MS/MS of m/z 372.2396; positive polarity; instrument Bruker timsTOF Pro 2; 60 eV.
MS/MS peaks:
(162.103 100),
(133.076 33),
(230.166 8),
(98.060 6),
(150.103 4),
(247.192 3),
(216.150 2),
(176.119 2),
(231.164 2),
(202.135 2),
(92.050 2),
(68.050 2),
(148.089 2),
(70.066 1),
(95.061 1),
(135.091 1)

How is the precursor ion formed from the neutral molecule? [M+H]+
Possible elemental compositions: C20H29N5O2 (+0.5 ppm), C15H32F3N5S (-2.0 ppm), C14H35Cl2N7 (-2.1 ppm), C17H35F2NO3S (+4.7 ppm), C12H34ClN9S (-6.2 ppm); 29 CHNOPSFCl formulas within 10 ppm
Empirical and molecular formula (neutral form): C20H29N5O2
What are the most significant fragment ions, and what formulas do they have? 230.166 C14H20N3+; 162.103 C9H12N3+; 150.103 C8H12N3+; 133.076 C8H9N2+; 98.060 C5H8NO+
Which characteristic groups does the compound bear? amide, lactam, piperidine, pyrimidine
Assigned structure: Cc1cc(N2CCC(C)(NC(=O)CN3CCCC3=O)CC2)nc(C2CC2)n1
